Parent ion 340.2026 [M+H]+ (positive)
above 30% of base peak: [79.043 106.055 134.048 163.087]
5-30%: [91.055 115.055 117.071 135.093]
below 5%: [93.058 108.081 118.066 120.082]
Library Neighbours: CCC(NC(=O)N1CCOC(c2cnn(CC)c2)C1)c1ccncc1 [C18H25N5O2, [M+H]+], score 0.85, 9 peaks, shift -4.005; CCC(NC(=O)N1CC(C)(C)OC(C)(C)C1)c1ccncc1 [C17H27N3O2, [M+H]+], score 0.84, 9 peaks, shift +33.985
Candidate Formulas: C20H25N3O2 (+1.9 ppm), C19H30ClNO2 (-3.5 ppm), C13H30FN5S2 (+7.8 ppm); 29 CHNOPSFCl formulas within 10 ppm
Formula: C20H25N3O2
Fragments: 163.087 C9H11N2O+; 134.048 C7H6N2O+; 106.055 C6H6N2+; 91.055 C7H7+; 79.043 C5H5N+
Smiles: CCC(NC(=O)N1CCOC(Cc2ccccc2)C1)c1ccncc1
Name: 2-benzyl-N-[1-(pyridin-4-yl)propyl]morpholine-4-carboxamide
Instrument: Bruker timsTOF Pro 2
Collision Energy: 60 eV
Ccs: 189.7
